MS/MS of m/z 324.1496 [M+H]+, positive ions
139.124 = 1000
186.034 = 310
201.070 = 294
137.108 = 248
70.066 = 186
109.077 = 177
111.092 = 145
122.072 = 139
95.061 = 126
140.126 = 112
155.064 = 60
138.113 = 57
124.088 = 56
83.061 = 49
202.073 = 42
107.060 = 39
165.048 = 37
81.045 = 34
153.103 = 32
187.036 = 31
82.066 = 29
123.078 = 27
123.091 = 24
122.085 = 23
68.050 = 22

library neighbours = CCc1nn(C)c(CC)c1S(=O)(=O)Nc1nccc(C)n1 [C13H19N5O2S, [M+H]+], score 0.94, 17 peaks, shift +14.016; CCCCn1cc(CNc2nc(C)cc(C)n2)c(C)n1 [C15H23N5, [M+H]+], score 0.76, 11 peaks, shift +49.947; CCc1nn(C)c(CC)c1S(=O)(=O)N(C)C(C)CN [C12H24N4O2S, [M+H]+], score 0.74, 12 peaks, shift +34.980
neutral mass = 323.1416
candidate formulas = C14H21N5O2S (+2.3 ppm), C9H21F4N5OS (+6.3 ppm), C16H19F2N3O2 (-6.8 ppm); 37 CHNOPSFCl formulas within 10 ppm
formula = C14H21N5O2S
precursor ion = C14H22N5O2S+
fragments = 201.070 C8H13N2O2S+; 155.064 C7H11N2S+; 139.124 C8H15N2+; 137.108 C8H13N2+; 122.072 C6H8N3+; 111.092 C6H11N2+; 109.077 C6H9N2+; 95.061 C5H7N2+
rdbe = 7
groups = sulfonamide, pyrazole, pyrimidine
smiles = CCc1nn(C)c(CC)c1S(=O)(=O)Nc1nc(C)cc(C)n1
instrument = Bruker timsTOF Pro 2
collision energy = 40 eV
ccs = 175.9
